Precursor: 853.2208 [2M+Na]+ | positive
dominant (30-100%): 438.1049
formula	C18H17F4N3O4
instrument	Bruker timsTOF Pro 2
collision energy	20/40/60 eV combined
ccs	263.5
